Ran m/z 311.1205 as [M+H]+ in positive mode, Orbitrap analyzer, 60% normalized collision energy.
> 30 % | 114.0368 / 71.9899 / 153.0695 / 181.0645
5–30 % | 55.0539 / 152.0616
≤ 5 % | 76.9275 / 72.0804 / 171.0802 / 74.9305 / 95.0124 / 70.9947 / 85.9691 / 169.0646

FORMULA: C18H18N2OS
GROUPS: amide, benzene ring, pyrrolidine
SMILES: O=C(NC(=S)N1CCCC1)c1ccc(-c2ccccc2)cc1
